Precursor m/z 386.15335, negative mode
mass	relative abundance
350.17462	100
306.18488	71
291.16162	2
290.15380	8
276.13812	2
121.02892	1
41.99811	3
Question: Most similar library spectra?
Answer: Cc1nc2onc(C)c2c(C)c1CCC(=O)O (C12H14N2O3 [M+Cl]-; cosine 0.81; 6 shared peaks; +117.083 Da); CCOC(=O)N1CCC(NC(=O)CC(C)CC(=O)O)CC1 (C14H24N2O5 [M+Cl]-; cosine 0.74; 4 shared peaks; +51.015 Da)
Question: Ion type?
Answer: [M+Cl]-
Question: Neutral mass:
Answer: 351.1834
Question: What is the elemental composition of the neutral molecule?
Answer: C22H25NO3
Question: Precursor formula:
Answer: C22H25ClNO3-
Question: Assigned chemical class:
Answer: Benzenoids / Tetralins
Question: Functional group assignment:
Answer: carboxylic acid, amide, benzene ring
Question: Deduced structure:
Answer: CC1(C)CCC(C)(C)c2cc(NC(=O)c3ccc(C(=O)O)cc3)ccc21
Question: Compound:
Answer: Tamibarotene
Question: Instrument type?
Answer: Orbitrap ID-X, MSn scans merged into one pseudo-MS2
Question: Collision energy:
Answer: NCE 15/20/40/60 merged
